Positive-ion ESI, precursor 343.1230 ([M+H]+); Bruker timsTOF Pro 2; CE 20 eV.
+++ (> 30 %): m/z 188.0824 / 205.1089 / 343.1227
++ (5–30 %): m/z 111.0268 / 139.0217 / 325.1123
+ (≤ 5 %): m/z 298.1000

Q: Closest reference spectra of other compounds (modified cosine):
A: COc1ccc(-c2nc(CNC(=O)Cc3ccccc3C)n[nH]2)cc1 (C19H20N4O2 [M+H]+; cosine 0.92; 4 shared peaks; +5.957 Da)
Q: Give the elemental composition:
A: C17H18N4O2S
Q: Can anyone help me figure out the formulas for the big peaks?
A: 325.1123 C17H17N4OS+, 205.1089 C10H13N4O+, 188.0824 C10H10N3O+, 139.0217 C7H7OS+, 111.0268 C6H7S+
Q: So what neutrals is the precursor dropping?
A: H2O (water) to 325.1123
Q: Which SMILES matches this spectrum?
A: n1c(CNC(=O)Cc2ccc(C)s2)n[nH]c1-c1ccc(OC)cc1
Q: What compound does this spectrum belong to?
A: N-{[5-(4-methoxyphenyl)-1H-1,2,4-triazol-3-yl]methyl}-2-(5-methylthiophen-2-yl)acetamide
